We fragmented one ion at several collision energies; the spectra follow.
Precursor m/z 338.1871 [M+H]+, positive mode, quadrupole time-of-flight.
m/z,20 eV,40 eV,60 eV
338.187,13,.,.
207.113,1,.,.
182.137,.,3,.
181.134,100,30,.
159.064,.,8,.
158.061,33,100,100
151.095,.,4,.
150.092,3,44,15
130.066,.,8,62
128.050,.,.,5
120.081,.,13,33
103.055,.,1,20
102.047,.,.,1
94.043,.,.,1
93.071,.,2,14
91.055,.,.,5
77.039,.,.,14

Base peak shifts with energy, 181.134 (C10H17N2O+) first, then 158.061 (C10H8NO+) at the top of the ramp.
Exercise: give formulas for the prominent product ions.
181.134 C10H17N2O+; 158.061 C10H8NO+; 150.092 C9H12NO+; 130.066 C9H8N+; 120.081 C8H10N+; 103.055 C8H7+; 77.039 C6H5+
Q: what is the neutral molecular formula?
C20H23N3O2
SMILES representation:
COc1c(C)cnc(CN(C)C(=O)c2c(C)[nH]c3ccccc23)c1C
